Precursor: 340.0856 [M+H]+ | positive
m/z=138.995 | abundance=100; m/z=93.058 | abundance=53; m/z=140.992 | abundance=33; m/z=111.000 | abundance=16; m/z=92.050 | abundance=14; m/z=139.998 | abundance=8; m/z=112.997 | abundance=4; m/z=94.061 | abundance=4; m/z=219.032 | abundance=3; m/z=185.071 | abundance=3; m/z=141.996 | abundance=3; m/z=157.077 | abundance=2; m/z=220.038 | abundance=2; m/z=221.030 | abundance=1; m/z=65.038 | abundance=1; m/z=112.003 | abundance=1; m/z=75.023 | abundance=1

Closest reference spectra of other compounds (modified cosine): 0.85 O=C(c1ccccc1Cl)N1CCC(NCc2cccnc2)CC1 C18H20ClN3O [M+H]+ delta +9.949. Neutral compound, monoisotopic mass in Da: 339.0775. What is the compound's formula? C18H14ClN3O2. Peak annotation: 138.995 C7H4ClO+; 111.000 C6H4Cl+; 93.058 C6H7N+. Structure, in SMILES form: O=C(Nc1ncccc1OCc1ccncc1)c1ccc(Cl)cc1. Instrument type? Bruker timsTOF Pro 2. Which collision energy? 40 eV. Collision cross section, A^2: 180.6.
